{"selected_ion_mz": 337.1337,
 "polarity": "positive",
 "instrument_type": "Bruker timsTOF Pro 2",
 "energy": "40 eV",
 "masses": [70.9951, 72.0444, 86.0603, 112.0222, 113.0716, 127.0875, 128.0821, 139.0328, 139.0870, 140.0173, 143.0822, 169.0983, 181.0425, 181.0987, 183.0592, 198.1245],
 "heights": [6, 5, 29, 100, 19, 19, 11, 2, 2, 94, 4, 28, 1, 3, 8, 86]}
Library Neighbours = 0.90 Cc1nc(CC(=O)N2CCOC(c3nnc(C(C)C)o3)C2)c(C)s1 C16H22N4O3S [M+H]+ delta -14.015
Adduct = [M+H]+
Neutral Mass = 336.1256
Formula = C15H20N4O3S
Fragments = 198.1245 C9H16N3O2+, 169.0983 C8H13N2O2+, 140.0173 C6H6NOS+, 128.0821 C5H10N3O+, 127.0875 C6H11N2O+, 113.0716 C5H9N2O+, 112.0222 C5H6NS+, 86.0603 C4H8NO+
Smiles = Cc1nc(CC(=O)N2CCOC(c3nnc(C(C)C)o3)C2)cs1
Name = 2-(2-methyl-1,3-thiazol-4-yl)-1-{2-[5-(propan-2-yl)-1,3,4-oxadiazol-2-yl]morpholin-4-yl}ethan-1-one
